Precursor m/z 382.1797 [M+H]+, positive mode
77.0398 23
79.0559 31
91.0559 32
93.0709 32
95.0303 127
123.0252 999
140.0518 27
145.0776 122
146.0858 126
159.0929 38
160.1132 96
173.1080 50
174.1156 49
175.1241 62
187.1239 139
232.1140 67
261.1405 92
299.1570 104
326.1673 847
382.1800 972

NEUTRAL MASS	381.1713
CANDIDATE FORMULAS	C13H28ClN7O2S (+2.8 ppm), C19H20FN7O (+2.9 ppm), C20H28ClNO4 (+4.6 ppm); 73 CHNOPSFCl formulas within 10 ppm
FORMULA	C19H20FN7O
FRAGMENTS	261.1405 C15H18FN2O+, 232.1140 C14H15FNO+, 123.0252 C7H4FO+, 95.0303 C6H4F+
SMILES	O=C(NCC12CCCC1CN(c1ccc3nnnn3n1)C2)c1ccccc1F
INSTRUMENT	Bruker timsTOF Pro 2
COLLISION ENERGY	20/40/60 eV combined
CCS	185.2
